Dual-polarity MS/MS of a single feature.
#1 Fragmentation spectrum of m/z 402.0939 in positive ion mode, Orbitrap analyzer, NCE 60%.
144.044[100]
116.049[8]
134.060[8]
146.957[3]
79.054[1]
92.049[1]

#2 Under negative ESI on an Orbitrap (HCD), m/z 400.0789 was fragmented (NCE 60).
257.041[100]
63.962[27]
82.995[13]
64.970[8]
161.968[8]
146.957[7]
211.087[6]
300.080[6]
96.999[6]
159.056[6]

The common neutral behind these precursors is 401.0866 from 402.0939 as [M+H]+; 401.0862 from 400.0789 as [M-H]-.
1. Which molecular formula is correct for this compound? C19H19N3O3S2
2. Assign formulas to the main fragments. from the [M+H]+ precursor, 144.044 C9H6NO+, 116.049 C8H6N+
3. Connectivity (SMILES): N(C1CC2CC1CN2C(=O)c1ccc2cc[nH]c2c1)S(=O)(=O)c1cccs1
